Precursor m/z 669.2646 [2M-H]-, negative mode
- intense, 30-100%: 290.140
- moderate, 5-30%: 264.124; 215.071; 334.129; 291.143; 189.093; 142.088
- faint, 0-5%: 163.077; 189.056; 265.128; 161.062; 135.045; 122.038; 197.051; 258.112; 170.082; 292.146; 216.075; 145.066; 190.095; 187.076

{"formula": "C17H21NO6", "precursor_ion": "C34H41N2O12-", "fragments": "334.129 C17H20NO6-, 290.140 C16H20NO4-, 264.124 C14H18NO4-, 215.071 C13H11O3-, 189.093 C12H13O2-", "smiles": "COCCN1C(=O)CCC(C(=O)O)C1c1cccc2c1OCCO2", "instrument": "Bruker timsTOF Pro 2", "collision_energy": "60 eV", "ccs": "249.5"}
